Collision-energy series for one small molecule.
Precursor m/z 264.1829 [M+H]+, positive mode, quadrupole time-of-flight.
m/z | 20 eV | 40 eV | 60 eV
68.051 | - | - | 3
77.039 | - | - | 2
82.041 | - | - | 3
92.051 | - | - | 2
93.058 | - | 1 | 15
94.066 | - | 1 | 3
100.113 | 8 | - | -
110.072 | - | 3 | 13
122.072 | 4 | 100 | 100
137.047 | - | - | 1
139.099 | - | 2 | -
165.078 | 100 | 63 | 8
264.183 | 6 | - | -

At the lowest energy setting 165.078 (C7H9N4O+) is the base peak; at the highest, 122.072 (C6H8N3+) is.
{"fragments": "165.078 C7H9N4O+; 122.072 C6H8N3+; 110.072 C5H8N3+; 93.058 C6H7N+", "formula": "C13H21N5O", "smiles": "CCN(CC1CC1)C(=O)NCc1nnc2n1CCC2"}
